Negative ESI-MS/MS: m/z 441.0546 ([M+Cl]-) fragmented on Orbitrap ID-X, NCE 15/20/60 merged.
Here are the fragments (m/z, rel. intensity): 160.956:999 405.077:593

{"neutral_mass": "406.0851", "precursor_ion": "C20H20Cl3N2O3-", "fragments": "405.077 C20H19Cl2N2O3-", "neutral_losses": "ClH (hydrogen chloride) to 405.077", "formula": "C20H20Cl2N2O3", "rdbe": "11", "groups": "amide, benzene ring, piperidine, aryl chloride", "smiles": "O=C(COc1ccc(Cl)cc1Cl)Nc1ccc(C(=O)N2CCCCC2)cc1"}
